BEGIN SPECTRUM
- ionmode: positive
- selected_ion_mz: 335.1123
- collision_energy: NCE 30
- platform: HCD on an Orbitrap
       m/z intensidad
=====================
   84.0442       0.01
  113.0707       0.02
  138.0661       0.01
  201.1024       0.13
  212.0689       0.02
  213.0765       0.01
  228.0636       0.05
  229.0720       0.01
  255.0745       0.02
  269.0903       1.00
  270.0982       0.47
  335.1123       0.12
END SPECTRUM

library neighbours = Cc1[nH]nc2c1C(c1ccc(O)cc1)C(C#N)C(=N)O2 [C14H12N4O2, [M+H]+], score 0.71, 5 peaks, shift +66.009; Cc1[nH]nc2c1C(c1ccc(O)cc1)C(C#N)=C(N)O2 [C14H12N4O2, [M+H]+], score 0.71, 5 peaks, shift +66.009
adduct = [M+H]+
neutral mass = 334.1041
formula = C16H13F3N4O
groups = nitrile; benzene ring; pyrazole; trifluoromethyl
name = BQU57
smiles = Cc1nn(C)c2c1C(c1ccc(C(F)(F)F)cc1)C(C#N)=C(N)O2
